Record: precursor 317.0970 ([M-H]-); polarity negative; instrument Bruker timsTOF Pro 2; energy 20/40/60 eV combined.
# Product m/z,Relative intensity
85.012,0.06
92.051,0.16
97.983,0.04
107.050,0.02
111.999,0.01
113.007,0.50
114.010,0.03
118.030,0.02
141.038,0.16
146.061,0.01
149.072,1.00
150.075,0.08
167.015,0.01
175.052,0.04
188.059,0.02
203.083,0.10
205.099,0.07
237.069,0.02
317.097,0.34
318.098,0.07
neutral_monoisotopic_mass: 318.1038. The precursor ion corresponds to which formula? C16H17N2O3S-. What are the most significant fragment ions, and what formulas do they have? 203.083 C11H11N2O2-, 149.072 C8H9N2O-, 141.038 C7H9OS-, 113.007 C5H5OS-, 92.051 C6H6N-. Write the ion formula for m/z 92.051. C6H6N-. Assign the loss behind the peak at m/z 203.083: C5H6OS. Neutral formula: C16H18N2O3S. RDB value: 9. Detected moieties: amide, thioether, benzene ring, furan. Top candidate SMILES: S(c1ccoc1C)C(C)C(=O)Nc1cccc(C(=O)NC)c1.
